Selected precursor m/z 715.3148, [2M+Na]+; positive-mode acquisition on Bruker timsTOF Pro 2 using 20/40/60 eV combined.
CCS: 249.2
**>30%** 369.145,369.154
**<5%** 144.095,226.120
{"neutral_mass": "346.1617", "formula": "C15H21F3N4O2", "precursor_ion": "C30H42F6N8NaO4+", "smiles": "CC(CO)NC(=O)NC1CCN(c2ccc(C(F)(F)F)cn2)CC1", "name": "3-(1-hydroxypropan-2-yl)-1-{1-[5-(trifluoromethyl)pyridin-2-yl]piperidin-4-yl}urea"}
